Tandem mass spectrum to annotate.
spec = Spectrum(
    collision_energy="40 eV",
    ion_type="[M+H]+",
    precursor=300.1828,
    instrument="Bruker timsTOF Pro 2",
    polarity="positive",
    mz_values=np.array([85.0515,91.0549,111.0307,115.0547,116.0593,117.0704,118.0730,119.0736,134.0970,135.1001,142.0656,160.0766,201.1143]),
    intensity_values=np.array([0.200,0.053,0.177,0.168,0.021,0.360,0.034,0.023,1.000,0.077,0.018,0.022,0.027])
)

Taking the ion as [M+H]+, the neutral mass is 300.1828 - 1.0073 = 299.1755 Da.
We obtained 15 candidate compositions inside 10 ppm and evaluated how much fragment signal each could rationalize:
C13H22FN5O2 -0.8 ppm, 85%
C16H21N5O +3.1 ppm, 96%
C13H25N5OS -8.2 ppm, 85%
Preferred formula C16H21N5O -- +3.1 ppm, RDBE 9, strongest fragment support.
Fragment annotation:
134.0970 C9H12N+, loss of C7H10N4O
117.0704 C9H9+, loss of C7H13N5O
115.0547 C9H7+, loss of C7H15N5O
111.0307 C3H3N4O+, loss of C13H19N
91.0549 C7H7+, loss of C9H15N5O
85.0515 C2H5N4+, loss of C14H17NO
Fragmentation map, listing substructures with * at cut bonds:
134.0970 *NC1(c2ccccc2)CC1
117.0704 *C1(c2ccccc2)CC1
115.0547 *C1(c2ccccc2)CC1
111.0307 *C(=O)Nc1ncn(*)n1
Verdict: N(C(=O)NC1(c2ccccc2)CC1)c1ncn(C(C)(C)C)n1 (formula C16H21N5O).
